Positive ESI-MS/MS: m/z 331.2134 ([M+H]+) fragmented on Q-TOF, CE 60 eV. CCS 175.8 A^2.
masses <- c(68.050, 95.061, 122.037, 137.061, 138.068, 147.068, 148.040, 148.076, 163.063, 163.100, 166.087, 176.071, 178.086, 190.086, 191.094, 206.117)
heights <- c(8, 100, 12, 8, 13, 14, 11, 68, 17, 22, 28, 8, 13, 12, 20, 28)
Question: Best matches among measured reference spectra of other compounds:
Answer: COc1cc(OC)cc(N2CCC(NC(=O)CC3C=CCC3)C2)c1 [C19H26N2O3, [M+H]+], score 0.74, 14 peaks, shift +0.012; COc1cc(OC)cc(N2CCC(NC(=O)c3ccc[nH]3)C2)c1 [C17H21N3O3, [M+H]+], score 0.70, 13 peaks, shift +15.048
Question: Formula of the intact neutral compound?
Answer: C18H26N4O2
Question: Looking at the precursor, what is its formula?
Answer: C18H27N4O2+
Question: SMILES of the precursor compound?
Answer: COc1cc(OC)cc(N2CCC(N(C)Cc3c[nH]nc3C)C2)c1
